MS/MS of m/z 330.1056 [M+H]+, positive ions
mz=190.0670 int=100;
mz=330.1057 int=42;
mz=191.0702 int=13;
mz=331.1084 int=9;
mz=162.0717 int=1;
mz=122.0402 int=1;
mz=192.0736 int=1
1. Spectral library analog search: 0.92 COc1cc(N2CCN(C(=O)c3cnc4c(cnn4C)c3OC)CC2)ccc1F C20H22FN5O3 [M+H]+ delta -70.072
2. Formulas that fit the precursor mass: C20H15N3S (-1.0 ppm), C9H20N3O8P (-1.5 ppm), C17H13F2N3O2 (+2.2 ppm), C12H14ClF2N7 (+4.8 ppm), C12H11F4N7 (-8.8 ppm); 62 CHNOPSFCl formulas within 10 ppm
3. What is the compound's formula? C17H13F2N3O2
4. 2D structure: O=C(NCCc1coc(-c2ccc(F)cc2)n1)c1cncc(F)c1
5. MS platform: Bruker timsTOF Pro 2
6. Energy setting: 20 eV
7. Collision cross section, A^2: 174.1
